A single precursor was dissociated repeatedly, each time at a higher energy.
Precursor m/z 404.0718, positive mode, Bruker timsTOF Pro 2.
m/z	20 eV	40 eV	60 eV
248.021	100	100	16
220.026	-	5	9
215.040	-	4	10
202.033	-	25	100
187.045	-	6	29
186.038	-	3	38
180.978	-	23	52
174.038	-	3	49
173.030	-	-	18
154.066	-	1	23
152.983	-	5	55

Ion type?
[M+H]+
Main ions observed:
187.045 C11H9NS+, 186.038 C11H8NS+, 180.978 C8H5OS2+, 174.038 C10H8NS+, 152.983 C7H5S2+
Formula:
C16H16F3N3O2S2
Which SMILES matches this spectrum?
O=C(CNC(=O)c1c(-n2cccc2)sc2c1CCSC2)NCC(F)(F)F
